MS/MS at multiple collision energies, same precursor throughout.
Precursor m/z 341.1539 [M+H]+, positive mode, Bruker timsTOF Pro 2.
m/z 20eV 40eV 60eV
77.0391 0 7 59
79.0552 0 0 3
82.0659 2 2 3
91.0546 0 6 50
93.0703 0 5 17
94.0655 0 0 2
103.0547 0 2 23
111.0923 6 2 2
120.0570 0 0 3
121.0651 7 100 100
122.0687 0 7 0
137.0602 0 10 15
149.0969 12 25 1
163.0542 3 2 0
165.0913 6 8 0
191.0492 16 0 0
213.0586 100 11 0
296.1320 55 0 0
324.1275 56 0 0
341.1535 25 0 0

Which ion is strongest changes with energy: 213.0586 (C10H13O3S+) at the low end, 121.0651 (C8H9O+) at the high end.
{"fragments": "324.1275 C16H22NO4S+; 296.1320 C15H22NO3S+; 213.0586 C10H13O3S+; 149.0969 C10H13O+; 121.0651 C8H9O+; 103.0547 C8H7+; 93.0703 C7H9+; 91.0546 C7H7+", "formula": "C16H24N2O4S", "smiles": "O=S(=O)(c1cc(C)c(OCC)cc1C)N1CCC(C(N)=O)CC1"}
